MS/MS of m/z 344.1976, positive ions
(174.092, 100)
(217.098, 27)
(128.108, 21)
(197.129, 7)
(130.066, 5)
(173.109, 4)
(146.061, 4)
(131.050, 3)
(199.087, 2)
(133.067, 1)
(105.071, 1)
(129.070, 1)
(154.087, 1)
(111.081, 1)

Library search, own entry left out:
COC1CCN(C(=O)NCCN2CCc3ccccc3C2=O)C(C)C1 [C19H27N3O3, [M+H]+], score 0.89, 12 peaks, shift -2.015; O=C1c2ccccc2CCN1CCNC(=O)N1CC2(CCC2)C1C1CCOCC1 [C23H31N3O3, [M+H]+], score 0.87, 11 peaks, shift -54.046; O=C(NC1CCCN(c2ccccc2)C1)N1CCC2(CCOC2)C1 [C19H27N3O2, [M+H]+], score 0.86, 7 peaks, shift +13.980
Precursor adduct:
[M+H]+
Monoisotopic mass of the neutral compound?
343.1896
Formula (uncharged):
C19H25N3O3
Double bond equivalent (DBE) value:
9
Elucidated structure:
O=C(NCCN1CCc2ccccc2C1=O)N1CCC2(CCOC2)C1
Which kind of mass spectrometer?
Bruker timsTOF Pro 2
Energy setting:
40 eV
CCS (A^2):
188.1
